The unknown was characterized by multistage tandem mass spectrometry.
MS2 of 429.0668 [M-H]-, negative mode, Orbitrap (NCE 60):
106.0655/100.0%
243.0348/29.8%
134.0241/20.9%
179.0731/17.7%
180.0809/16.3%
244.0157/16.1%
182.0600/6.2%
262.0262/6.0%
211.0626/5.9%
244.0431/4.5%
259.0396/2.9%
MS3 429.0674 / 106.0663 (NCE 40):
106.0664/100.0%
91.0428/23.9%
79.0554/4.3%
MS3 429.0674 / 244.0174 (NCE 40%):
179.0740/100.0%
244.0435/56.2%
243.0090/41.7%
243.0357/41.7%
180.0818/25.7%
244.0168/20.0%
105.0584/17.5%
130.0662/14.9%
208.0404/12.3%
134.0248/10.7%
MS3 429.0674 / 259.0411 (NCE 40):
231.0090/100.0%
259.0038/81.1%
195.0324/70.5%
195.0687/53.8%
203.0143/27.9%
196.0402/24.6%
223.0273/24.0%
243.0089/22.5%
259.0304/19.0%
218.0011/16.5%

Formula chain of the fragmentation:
C21H18ClN2O4S-, minus C14H10ClNO4S gives C7H8N-
C21H18ClN2O4S-, minus C8H11NO2S gives C13H7ClNO2-
1. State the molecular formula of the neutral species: C21H19ClN2O4S
2. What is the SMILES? COc1ccc(NC(=O)c2ccc(Cl)c(S(=O)(=O)Nc3cccc(C)c3)c2)cc1
3. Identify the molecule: 4-chloro-N-(4-methoxyphenyl)-3-(3-toluidinosulfonyl)benzamide
